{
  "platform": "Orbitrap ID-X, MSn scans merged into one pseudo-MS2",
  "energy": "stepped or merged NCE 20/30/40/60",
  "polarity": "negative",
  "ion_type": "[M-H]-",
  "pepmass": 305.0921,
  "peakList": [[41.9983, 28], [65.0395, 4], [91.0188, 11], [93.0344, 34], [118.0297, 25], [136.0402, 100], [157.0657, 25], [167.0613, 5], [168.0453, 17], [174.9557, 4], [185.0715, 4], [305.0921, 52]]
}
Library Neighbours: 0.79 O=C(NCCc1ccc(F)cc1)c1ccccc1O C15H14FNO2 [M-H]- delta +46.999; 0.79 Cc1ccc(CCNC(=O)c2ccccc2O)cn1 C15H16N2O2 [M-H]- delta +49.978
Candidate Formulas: C16H16F2N2S (-2.8 ppm), C18H14N2O3 (-3.5 ppm), C11H19N2O6P (+4.3 ppm), C10H16ClFN6O2 (-4.4 ppm); 27 CHNOPSFCl formulas within 5 ppm
Formula: C18H14N2O3
Class: Naphthols and derivatives
Smiles: c12ccccc1c(C=NNC(=O)c1ccccc1O)c(O)cc2
Name: HNASH
